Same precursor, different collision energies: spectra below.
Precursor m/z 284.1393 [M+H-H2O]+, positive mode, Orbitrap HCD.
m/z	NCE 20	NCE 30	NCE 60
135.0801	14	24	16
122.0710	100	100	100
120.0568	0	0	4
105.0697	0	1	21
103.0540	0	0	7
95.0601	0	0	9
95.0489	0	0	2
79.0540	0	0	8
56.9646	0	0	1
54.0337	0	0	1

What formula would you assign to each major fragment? 135.0801 C9H11O+, 122.0710 C6H8N3+, 105.0697 C8H9+
Based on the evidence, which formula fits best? C16H19N3O3
Propose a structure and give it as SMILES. CCc1onc(C)c1NC(=O)N1CCc2ccc(O)cc2C1
